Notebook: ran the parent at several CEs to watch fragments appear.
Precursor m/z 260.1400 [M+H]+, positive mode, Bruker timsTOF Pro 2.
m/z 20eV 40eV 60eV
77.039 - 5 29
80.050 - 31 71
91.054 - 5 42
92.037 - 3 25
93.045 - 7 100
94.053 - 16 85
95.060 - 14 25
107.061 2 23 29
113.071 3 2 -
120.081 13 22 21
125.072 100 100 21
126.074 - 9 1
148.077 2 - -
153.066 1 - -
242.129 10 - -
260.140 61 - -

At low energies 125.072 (C6H9N2O+) dominates the spectrum; 93.045 (C5H5N2+) does so at high energies.
1. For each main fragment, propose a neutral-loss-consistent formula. 242.129 C14H16N3O+; 125.072 C6H9N2O+; 120.081 C8H10N+; 107.061 C6H7N2+; 94.053 C5H6N2+; 93.045 C5H5N2+; 92.037 C5H4N2+; 91.054 C7H7+
2. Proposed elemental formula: C14H17N3O2
3. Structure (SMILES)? C(CO)c1cnn(CC(=O)Nc2cccc(C)c2)c1
